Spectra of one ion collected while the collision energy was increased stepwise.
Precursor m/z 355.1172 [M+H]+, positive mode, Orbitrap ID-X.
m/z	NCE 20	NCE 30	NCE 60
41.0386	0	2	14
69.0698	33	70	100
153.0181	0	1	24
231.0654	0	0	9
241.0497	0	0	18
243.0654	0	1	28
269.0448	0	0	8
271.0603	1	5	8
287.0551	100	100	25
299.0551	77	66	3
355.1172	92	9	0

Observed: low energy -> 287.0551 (C15H11O6+) base peak; high energy -> 69.0698 (C5H9+) base peak.
{"fragments": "299.0551 C16H11O6+; 287.0551 C15H11O6+; 243.0654 C14H11O4+; 241.0497 C14H9O4+; 153.0181 C7H5O4+; 69.0698 C5H9+; 41.0386 C3H5+", "formula": "C20H18O6", "class": "Isoflavonoids", "np_class": "Shikimates and Phenylpropanoids / Isoflavonoids", "smiles": "CC(C)=CCc1cc(-c2coc3cc(O)cc(O)c3c2=O)cc(O)c1O", "name": "Glycyrrhisoflavone", "reported_from": "Glycyrrhiza uralensis, Glycyrrhiza inflata"}
